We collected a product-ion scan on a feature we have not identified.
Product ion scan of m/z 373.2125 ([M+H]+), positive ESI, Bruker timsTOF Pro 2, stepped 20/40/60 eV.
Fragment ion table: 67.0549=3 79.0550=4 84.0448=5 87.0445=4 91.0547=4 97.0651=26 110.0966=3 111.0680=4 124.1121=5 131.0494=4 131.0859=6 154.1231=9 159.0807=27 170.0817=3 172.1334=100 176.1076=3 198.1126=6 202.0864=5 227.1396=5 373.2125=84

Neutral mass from [M+H]+: 373.2125 - 1.0073 = 372.2052 Da.
Within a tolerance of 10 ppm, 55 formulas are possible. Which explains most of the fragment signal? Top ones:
C21H28N2O4 +0.8 ppm, 97%
C15H29N6O3P +3.6 ppm, 97%
C14H25FN8O3 +5.0 ppm, 97%
Fragment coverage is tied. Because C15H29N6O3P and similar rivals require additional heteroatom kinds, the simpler C21H28N2O4 is chosen (+0.8 ppm; RDBE 9).
Formulas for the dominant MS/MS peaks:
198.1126 C10H16NO3+, loss of C11H13NO
172.1334 C9H18NO2+, loss of C12H11NO2
159.0807 C11H11O+, loss of C10H18N2O3
154.1231 C9H16NO+, loss of C12H13NO3
131.0859 C10H11+, loss of C11H18N2O4
97.0651 C6H9O+, loss of C15H20N2O3
84.0448 C4H6NO+, loss of C17H23NO3
Candidate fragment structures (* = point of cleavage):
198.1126 *C(=O)N1CC(C)OC2(CCOCC2)C1
172.1334 *N1CC(C)OC2(CCOCC2)C1
159.0807 *CCc1c(C)oc2ccccc12
97.0651 *CC1(*)CCOCC1
Verdict: Cc1oc2ccccc2c1CCNC(=O)N1CC(C)OC2(CCOCC2)C1 (formula C21H28N2O4).
